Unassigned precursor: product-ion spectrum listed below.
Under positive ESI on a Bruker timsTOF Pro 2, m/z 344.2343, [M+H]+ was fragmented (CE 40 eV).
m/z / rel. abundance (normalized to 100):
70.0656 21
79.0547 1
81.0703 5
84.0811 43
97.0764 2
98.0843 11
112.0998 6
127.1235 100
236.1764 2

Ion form [M+H]+; neutral M computed as 344.2343 - 1.0073 = 343.2270.
Note: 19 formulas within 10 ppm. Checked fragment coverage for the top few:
C13H29N9S +1.1 ppm, 100%
C20H29N3O2 +3.0 ppm, 100%
C15H30ClN7 +5.5 ppm, 100%
C15H27F2N7 -7.5 ppm, 100%
NOTE: C20H29N3O2 and C13H29N9S tie on coverage -> reporting C20H29N3O2 (+3.0 ppm, RDBE 8)
What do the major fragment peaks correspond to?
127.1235 C7H15N2+, loss of C13H15NO2
112.0998 C6H12N2+, loss of C14H18NO2
98.0843 C5H10N2+, loss of C15H20NO2
84.0811 C5H10N+, loss of C15H20N2O2
81.0703 C6H9+, loss of C14H21N3O2
70.0656 C4H8N+, loss of C16H22N2O2
In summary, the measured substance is CN1CCN(CCOc2ccccc2NC(=O)C2CC=CCC2)CC1, of composition C20H29N3O2.
